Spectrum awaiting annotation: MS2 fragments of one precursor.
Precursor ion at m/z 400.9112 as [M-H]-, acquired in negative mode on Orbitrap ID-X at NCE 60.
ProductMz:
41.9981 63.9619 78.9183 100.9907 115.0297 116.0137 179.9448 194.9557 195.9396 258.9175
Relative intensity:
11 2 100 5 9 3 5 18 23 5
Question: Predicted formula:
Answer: C12H8BrClN4O3S
Question: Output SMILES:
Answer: N#Cc1cc(Br)cc(S(=O)(=O)NC(=O)Cn2cc(Cl)cn2)c1
